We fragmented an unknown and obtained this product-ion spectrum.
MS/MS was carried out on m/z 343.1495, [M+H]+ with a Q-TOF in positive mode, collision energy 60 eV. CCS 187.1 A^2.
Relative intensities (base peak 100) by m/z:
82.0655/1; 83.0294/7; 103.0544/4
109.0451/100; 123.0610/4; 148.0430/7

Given [M+H]+, one obtains M = 343.1495 - 1.0073 = 342.1422 Da.
Formula: C16H23FN2O3S, +2.6 ppm, RDBE 6 (one of 62 candidates at 10 ppm).
Peak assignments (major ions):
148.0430 C5H10NO2S+, loss of C11H14FNO
109.0451 C7H6F+, loss of C9H18N2O3S; fluorobenzyl
Fragment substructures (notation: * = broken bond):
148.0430 *CN1CCS(=O)(=O)CC1
109.0451 *C(*)c1ccc(F)cc1
The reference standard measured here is 2-(1,1-dioxo-1lambda6-thiomorpholin-4-yl)-N-[1-(4-fluorophenyl)-2-methylpropyl]acetamide, C16H23FN2O3S, N1(CC(=O)NC(c2ccc(F)cc2)C(C)C)CCS(=O)(=O)CC1.
